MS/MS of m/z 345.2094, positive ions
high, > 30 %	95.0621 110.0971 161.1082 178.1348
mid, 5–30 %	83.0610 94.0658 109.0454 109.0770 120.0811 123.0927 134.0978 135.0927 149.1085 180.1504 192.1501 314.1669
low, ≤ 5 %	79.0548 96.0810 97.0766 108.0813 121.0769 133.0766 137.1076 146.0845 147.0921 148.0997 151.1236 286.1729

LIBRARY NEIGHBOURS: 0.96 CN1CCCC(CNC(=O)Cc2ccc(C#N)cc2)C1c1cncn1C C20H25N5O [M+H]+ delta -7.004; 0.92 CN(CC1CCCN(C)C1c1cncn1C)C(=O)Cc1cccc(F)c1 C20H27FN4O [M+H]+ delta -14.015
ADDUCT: [M+H]+
NEUTRAL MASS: 344.2012
CANDIDATE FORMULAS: C19H25FN4O (+2.6 ppm), C19H28N4S (-3.9 ppm), C22H24N4 (+5.9 ppm), C10H29ClN8O3 (-8.7 ppm), C18H33ClN2S (-9.2 ppm); 31 CHNOPSFCl formulas within 10 ppm
FORMULA: C19H25FN4O
PRECURSOR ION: C19H26FN4O+
FRAGMENTS: 314.1669 C18H21FN3O+; 120.0811 C8H10N+; 110.0971 C7H12N+; 109.0454 C7H6F+; 83.0610 C4H7N2+
GROUPS: amide, tertiary amine, benzene ring, piperidine, imidazole, aryl fluoride
SMILES: CN1CCCC(CNC(=O)Cc2ccccc2F)C1c1cncn1C
INSTRUMENT: Bruker timsTOF Pro 2
COLLISION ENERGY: 40 eV
CCS: 180.8
